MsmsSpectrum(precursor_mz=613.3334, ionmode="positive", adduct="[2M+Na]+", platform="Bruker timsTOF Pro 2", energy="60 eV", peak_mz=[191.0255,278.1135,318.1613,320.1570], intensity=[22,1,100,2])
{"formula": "C15H25N3OS", "fragments": "318.1613 C15H25N3NaOS+, 191.0255 C7H8N2NaOS+", "smiles": "Cc1nc(C(C)NC(=O)N(C)C2CCC(C)CC2)cs1"}
